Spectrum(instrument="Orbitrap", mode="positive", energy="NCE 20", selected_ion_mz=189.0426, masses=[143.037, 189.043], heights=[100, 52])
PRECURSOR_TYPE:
[M+H]+
Mass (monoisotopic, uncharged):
188.0353
Formulas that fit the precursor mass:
C7H9ClN2O2 (+0.4 ppm), C6H9N2O3P (+1.3 ppm), C5H5FN4O3 (+4.0 ppm)
Neutral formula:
C7H9ClN2O2
Which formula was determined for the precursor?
C7H10ClN2O2+
Which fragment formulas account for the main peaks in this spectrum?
143.037 C6H8ClN2+
Neutral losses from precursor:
CH2O2 (formic acid (or H2O + CO)) to 143.037
SMILES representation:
Clc1c(C)nn(CC(=O)O)c1C
